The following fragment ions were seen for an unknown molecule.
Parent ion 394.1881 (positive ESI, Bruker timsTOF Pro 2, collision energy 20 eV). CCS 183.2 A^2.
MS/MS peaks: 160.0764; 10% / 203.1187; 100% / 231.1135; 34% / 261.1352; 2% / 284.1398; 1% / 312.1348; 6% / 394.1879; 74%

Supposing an [M+H]+ ion, M works out to 394.1881 - 1.0073 = 393.1808 Da.
Accurate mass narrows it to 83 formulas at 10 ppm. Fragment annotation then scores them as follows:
C21H23N5O3 +1.9 ppm, 100%
C16H24ClN9O +4.0 ppm, 100%
C15H24N9O2P +4.5 ppm, 100%
Result: C21H23N5O3 (+1.9 ppm, RDBE 13). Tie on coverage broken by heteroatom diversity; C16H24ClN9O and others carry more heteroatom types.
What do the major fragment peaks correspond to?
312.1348 C17H18N3O3+, loss of C4H6N2
231.1135 C13H15N2O2+, loss of C8H9N3O
203.1187 C12H15N2O+, loss of C9H9N3O2
160.0764 C10H10NO+, loss of C11H14N4O2
Structure: CCN(C(=O)c1cc(Cn2cc(C)cn2)on1)C1CCN(c2ccccc2)C1=O (C21H23N5O3).
